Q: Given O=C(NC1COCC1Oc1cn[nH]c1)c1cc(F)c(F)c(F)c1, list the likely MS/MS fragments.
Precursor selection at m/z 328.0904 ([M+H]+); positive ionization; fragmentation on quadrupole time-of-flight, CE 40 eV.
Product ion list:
Tall [over 30%]: 159.0057 [C7H2F3O+]. Medium [5 to 30%]: 107.0608 [C6H7N2+], 131.0109 [C6H2F3+], 135.0558 [C7H7N2O+], 228.0638 [C11H9F3NO+]. Short [up to 5%]: 80.0498, 97.0397 [C4H5N2O+], 129.1024, 145.0255, 176.0319 [C7H5F3NO+].
